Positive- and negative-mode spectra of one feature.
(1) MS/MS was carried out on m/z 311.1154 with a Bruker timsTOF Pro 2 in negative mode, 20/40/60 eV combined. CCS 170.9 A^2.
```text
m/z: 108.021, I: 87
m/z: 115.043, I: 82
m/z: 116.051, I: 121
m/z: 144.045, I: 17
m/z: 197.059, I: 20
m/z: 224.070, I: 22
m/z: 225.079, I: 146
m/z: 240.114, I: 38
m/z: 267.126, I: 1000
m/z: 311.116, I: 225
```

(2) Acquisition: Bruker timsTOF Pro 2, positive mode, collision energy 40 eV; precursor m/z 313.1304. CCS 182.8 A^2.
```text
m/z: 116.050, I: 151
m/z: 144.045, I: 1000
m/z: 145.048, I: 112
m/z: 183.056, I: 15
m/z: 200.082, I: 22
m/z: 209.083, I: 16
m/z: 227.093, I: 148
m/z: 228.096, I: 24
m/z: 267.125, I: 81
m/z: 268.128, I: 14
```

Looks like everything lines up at 312.1227 from 311.1154 as [M-H]-; 312.1231 from 313.1304 as [M+H]+ neutral.
So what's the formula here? C16H16N4O3
Top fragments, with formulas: from the [M-H]- precursor, 267.126 C15H15N4O-; 225.079 C12H9N4O-; 116.051 C8H6N-; 115.043 C8H5N-; 108.021 C4H2N3O-
Can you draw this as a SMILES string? CC(C)(C(=O)O)n1cc(NC(=O)c2cccc(CC#N)c2)cn1
Annotated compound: 2-{4-[3-(cyanomethyl)benzamido]-1H-pyrazol-1-yl}-2-methylpropanoic acid
